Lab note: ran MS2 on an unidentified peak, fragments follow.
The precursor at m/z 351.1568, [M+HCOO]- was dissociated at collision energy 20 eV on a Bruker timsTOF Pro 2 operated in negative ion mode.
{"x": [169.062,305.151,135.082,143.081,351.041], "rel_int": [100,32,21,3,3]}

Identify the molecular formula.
C16H22N2O4
Known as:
(2R,3S)-4-[2-(3-methoxyphenyl)propanoyl]-2-methylmorpholine-3-carboxamide
Annotation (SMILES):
COc1cccc(C(C)C(=O)N2CCOC(C)C2C(N)=O)c1
